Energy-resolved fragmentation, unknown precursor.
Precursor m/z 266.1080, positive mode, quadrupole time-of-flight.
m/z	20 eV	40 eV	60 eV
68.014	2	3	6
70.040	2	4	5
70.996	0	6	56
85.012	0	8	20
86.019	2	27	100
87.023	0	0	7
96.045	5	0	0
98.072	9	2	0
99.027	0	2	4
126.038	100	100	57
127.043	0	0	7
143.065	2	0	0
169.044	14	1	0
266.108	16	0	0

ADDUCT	[M+H]+
FORMULA	C11H15N5OS
SMILES	CCn1nncc1C(=O)NCc1nc(C)c(C)s1
